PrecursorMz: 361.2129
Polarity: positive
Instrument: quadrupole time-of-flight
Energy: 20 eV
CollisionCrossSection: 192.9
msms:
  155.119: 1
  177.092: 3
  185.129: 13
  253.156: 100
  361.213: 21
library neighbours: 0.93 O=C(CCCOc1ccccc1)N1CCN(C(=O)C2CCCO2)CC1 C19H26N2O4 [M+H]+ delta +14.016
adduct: [M+H]+
neutral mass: 360.2049
formula: C20H28N2O4
groups: amide; benzene ring; piperazine
smiles: Cc1ccccc1OCCCC(=O)N1CCN(C(=O)C2CCCO2)CC1
